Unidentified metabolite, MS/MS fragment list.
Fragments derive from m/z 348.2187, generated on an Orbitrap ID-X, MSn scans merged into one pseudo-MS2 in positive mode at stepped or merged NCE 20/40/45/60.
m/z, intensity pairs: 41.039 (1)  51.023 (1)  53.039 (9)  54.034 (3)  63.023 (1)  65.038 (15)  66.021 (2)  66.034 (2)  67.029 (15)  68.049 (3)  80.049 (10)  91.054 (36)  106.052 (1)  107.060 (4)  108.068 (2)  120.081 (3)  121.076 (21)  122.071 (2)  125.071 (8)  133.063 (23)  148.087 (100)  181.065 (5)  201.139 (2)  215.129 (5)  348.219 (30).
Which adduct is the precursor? [M+H]+
Anyone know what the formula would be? C21H25N5
Please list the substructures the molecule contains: tertiary amine, benzene ring, pyrrolidine, pyrazole, pyrimidine
Structure, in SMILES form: c1ccccc1CN1CC2CN(c3cc(C)nc4cc(C)nn34)CC2C1
